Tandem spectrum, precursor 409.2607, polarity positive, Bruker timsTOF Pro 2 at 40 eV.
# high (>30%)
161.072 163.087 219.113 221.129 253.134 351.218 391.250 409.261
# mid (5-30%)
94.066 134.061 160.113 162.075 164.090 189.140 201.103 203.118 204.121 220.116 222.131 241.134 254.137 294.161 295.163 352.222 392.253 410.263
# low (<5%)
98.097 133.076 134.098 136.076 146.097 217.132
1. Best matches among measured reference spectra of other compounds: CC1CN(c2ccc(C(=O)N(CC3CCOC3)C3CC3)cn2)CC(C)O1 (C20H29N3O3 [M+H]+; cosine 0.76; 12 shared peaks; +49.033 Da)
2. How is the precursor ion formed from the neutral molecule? [M+H]+
3. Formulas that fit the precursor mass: C21H33FN4O3 (-0.6 ppm), C24H32N4O2 (+2.2 ppm), C17H29FN10O (+6.0 ppm); 46 CHNOPSFCl formulas within 10 ppm
4. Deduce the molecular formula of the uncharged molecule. C24H32N4O2
5. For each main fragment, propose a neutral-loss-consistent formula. 219.113 C12H15N2O2+, 163.087 C9H11N2O+, 161.072 C9H9N2O+
6. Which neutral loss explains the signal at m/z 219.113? C12H18N2
7. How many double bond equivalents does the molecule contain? 11
8. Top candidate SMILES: Cc1cccc(N2CCN(C(=O)c3ccc(N4CC(C)OC(C)C4)nc3)CC2)c1C
